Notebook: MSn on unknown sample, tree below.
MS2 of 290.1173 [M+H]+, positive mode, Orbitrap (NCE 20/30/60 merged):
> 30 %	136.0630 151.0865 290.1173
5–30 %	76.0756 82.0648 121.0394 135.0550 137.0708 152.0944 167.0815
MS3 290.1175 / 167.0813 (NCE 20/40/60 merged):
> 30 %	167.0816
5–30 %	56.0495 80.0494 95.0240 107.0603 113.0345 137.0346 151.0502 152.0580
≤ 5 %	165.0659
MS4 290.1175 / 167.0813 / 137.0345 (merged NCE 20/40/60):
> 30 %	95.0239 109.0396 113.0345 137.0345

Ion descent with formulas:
C11H20N3O4S+, minus C3H9NO2S gives C8H11N2O2+, minus C2H6 gives C6H5N2O2+
- Elemental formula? C11H19N3O4S
- Give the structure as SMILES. CCNS(=O)(=O)c1cc(OC)ncc1NCCOC
- Compound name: N-ethyl-2-methoxy-5-[(2-methoxyethyl)amino]pyridine-4-sulfonamide
